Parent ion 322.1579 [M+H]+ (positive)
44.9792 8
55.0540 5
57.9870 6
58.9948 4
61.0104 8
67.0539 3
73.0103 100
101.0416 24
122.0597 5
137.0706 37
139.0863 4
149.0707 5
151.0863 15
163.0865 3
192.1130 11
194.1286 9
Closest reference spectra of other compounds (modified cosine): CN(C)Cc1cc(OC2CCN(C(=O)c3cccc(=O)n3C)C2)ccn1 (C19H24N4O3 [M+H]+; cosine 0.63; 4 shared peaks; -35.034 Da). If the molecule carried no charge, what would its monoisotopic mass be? 321.1511. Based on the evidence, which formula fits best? C16H23N3O2S. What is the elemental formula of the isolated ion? C16H24N3O2S+. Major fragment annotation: 192.1130 C10H14N3O+, 151.0863 C8H11N2O+, 137.0706 C7H9N2O+, 101.0416 C5H9S+, 73.0103 C3H5S+. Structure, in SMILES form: COc1cncc(N2CCN(C(=O)C3(SC)CCC3)CC2)c1. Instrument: Orbitrap ID-X. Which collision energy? 60% (normalized).
